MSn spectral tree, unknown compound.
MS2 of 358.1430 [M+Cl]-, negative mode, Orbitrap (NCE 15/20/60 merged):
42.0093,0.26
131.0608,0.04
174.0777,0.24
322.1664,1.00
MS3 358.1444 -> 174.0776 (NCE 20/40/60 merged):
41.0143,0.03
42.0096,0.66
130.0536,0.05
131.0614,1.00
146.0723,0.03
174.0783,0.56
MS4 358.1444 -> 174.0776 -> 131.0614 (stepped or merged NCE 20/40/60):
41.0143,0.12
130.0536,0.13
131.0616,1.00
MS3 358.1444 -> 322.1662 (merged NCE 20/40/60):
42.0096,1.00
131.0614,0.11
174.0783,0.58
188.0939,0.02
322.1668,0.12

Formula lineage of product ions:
C18H21ClN5O- -(C10H13ClO)-> C8H8N5- -(HN3)-> C8H7N2-
C18H21ClN5O- -(ClH)-> C18H20N5O-
Question: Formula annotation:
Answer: C18H21N5O
Question: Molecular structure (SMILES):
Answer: Cc1ccc(-n2nnnc2NCC(O)c2cc(C)cc(C)c2)cc1
